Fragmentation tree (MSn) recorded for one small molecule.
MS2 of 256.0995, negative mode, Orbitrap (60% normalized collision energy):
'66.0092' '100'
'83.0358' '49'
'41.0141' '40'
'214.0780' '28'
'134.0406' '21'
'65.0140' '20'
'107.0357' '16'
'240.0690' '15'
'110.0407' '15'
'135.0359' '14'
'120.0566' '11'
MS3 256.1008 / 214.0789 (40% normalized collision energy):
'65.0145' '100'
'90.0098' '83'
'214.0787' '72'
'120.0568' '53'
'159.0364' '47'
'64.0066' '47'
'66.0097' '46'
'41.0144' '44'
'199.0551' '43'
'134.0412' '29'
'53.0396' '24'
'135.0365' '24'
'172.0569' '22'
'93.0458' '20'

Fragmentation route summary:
C13H11FN5-, minus CH2N2 gives C12H9FN3-
Give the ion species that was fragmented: [M-H]-. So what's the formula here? C13H12FN5. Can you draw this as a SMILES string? CCc1cc(Nc2ccc(F)cc2)n2ncnc2n1.
